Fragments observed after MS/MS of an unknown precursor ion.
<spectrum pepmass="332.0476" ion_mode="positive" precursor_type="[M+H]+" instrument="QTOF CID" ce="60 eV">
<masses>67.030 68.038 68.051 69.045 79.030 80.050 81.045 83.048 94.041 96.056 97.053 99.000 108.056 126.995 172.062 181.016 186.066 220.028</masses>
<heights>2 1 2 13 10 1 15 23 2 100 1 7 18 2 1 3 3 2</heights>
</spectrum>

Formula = C12H14ClN3O4S
Smiles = COCCn1ccc(NS(=O)(=O)c2ccc(Cl)c(O)c2)n1
